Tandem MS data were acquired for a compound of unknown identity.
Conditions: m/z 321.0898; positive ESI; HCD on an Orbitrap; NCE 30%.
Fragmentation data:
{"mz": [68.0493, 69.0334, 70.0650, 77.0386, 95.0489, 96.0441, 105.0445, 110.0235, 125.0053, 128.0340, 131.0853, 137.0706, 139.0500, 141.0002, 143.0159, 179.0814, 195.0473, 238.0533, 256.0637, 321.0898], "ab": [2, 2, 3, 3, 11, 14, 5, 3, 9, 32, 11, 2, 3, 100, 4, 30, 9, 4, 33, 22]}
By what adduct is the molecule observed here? [M+H]+
Formula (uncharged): C15H16N2O4S
Enter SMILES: C(=O)(c1cc(C)on1)N1CCC(S(=O)(=O)c2ccccc2)C1
